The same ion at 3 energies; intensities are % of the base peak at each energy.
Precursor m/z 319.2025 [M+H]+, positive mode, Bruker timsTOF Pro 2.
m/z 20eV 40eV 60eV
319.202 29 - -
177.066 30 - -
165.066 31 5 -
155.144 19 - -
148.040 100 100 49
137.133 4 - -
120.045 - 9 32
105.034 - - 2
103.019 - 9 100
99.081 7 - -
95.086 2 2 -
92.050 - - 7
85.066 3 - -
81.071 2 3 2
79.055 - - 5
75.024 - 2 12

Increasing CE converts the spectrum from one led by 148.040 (C8H6NO2+) to one led by 103.019 (C7H3O+).
formula: C18H26N2O3
smiles: CC(C)(C)C1OCCCC1CNC(=O)c1ccc(C(N)=O)cc1
